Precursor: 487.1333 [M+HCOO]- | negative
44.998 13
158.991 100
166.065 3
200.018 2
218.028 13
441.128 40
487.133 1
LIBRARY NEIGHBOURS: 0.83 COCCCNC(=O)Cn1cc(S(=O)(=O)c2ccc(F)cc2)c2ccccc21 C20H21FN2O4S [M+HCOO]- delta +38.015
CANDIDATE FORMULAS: C15H27FN4O6S2 (-1.1 ppm), C27H15FN6 (+2.0 ppm), C13H24ClF5N6OS (+2.3 ppm), C23H23FN2O4S (-2.6 ppm); 137 CHNOPSFCl formulas within 5 ppm
FORMULA: C23H23FN2O4S
SMILES: O=S(=O)(c1ccc(F)cc1)N(CCO)CC(O)Cn1c2ccccc2c2ccccc21
INSTRUMENT: Orbitrap ID-X
COLLISION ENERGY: NCE 15
